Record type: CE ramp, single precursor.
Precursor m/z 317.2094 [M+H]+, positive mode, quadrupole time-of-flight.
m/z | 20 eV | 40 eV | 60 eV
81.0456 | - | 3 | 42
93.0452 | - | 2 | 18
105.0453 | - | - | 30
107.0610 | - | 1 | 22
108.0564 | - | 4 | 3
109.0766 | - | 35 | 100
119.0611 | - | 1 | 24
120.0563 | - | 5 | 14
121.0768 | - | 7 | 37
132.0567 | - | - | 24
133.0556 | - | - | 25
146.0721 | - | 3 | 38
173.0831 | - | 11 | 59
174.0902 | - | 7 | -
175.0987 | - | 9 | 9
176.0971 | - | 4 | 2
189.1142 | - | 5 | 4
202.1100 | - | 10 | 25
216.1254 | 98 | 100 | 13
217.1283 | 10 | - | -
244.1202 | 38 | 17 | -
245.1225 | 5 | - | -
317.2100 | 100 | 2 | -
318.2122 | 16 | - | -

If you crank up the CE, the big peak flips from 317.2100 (C16H25N6O+) to 109.0766 (C6H9N2+).
{"formula": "C16H24N6O", "name": "2-{[6-(3,5-dimethyl-1H-pyrazol-1-yl)pyrazin-2-yl](methyl)amino}-N,N-diethylacetamide", "smiles": "c1c(C)nn(-c2cncc(N(C)CC(=O)N(CC)CC)n2)c1C"}
